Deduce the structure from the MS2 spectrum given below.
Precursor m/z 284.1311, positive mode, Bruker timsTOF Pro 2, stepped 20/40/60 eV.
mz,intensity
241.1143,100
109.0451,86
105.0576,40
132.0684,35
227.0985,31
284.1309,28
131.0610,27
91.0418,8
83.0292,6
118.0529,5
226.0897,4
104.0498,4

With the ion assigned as [M+H]+, the free molecule has mass 284.1311 - 1.0073 = 283.1238.
For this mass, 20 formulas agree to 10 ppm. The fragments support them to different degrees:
C14H21NO3S -1.4 ppm, 54%
C15H14FN5 +1.8 ppm, 99%
C12H15F2N5O -2.3 ppm, 99%
C14H19ClFN3 -4.7 ppm, 61%
C14H18FNO4 +6.5 ppm, 42%
Tied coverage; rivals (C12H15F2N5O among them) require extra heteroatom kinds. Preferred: C15H14FN5, +1.8 ppm, RDBE 11.
Can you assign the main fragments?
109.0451 C7H6F+, loss of C8H9N5; fluorobenzyl
104.0498 C7H6N+, loss of C8H9FN4
The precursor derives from N-[(2-fluorophenyl)methyl]-3-(1-methyl-1H-1,2,3,4-tetrazol-5-yl)aniline (C15H14FN5), SMILES Cn1nnnc1-c1cccc(NCc2ccccc2F)c1.
